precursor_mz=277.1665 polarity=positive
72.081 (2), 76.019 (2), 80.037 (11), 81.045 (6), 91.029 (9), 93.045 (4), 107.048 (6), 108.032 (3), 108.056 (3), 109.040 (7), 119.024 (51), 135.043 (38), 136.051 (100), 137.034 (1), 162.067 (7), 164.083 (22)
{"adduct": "[M+H]+", "candidate_formulas": "C14H20N4O2 (+2.2 ppm), C14H28OS2 (+3.9 ppm), C13H25ClN2O2 (-4.5 ppm), C9H21ClN8 (+5.3 ppm), C13H24O6 (+7.0 ppm); 8 CHNOPSFCl formulas within 10 ppm", "formula": "C14H20N4O2", "fragments": "164.083 C8H10N3O+, 136.051 C6H6N3O+, 119.024 C6H3N2O+, 91.029 C5H3N2+, 80.037 C4H4N2+", "smiles": "CCN(C(C)=O)c1ccc(NC(=O)N2CCCC2)cn1", "instrument": "Bruker timsTOF Pro 2", "collision_energy": "60 eV", "ccs": "167.4"}
